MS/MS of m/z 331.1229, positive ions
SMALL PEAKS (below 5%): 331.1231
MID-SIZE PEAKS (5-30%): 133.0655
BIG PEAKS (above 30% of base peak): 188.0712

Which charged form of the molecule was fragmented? [M+H]+. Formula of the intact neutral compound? C16H18N4O2S. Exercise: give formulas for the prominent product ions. 188.0712 C11H10NO2+. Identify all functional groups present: methoxy, thioether, benzene ring. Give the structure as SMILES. n1(CC)c(C)nnc1SCc1ncc(-c2cccc(OC)c2)o1. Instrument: Bruker timsTOF Pro 2. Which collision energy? 20 eV. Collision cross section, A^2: 180.7.
